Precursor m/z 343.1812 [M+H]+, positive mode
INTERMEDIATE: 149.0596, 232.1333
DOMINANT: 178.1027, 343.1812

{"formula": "C20H23FN2O2", "fragments": "232.1333 C14H18NO2+, 178.1027 C11H13FN+, 149.0596 C9H9O2+", "smiles": "c1(C(=O)NC2CCCN(c3ccccc3F)C2)ccc(COC)cc1", "instrument": "Orbitrap ID-X", "collision_energy": "NCE 20"}
